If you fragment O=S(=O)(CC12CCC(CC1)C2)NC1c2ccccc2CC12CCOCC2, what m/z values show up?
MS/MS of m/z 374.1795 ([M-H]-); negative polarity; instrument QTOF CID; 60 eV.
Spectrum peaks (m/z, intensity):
63.9624 8
78.9732 40
188.0758 100
